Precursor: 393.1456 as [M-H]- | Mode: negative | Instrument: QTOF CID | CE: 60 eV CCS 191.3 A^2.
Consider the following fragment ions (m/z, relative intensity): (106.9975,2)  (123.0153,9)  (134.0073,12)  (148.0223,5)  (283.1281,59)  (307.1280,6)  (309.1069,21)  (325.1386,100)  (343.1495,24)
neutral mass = 394.1527
precursor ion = C20H23F2N2O2S-
formula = C20H24F2N2O2S
name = N-{2-[(difluoromethyl)sulfanyl]phenyl}-3-acetamidoadamantane-1-carboxamide
smiles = CC(=O)NC12CC3CC(C1)CC(C(=O)Nc1ccccc1SC(F)F)(C3)C2
